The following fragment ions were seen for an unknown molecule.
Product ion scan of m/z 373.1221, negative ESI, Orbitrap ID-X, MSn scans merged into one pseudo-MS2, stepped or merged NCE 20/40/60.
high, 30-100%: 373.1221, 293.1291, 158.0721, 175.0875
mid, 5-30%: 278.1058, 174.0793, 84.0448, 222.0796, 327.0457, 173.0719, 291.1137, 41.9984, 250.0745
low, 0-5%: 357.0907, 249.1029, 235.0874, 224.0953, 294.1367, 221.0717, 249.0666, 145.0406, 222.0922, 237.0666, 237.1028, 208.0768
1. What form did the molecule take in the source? [M-H]-
2. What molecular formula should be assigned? C19H22N2O4S
3. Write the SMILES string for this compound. COc1cc(C)c(C)cc1S(=O)(=O)Nc1ccc(N2CCCC2=O)cc1
